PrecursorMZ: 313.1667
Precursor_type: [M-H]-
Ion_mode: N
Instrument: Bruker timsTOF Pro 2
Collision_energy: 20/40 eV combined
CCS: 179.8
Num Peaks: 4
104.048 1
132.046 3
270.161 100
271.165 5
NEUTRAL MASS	314.1743
PRECURSOR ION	C17H21N4O2-
FRAGMENTS	270.161 C16H20N3O-
FORMULA	C17H22N4O2
NAME	N-[carbamoyl(phenyl)methyl]-2-(1,3,5-trimethyl-1H-pyrazol-4-yl)propanamide
SMILES	Cc1nn(C)c(C)c1C(C)C(=O)NC(C(N)=O)c1ccccc1
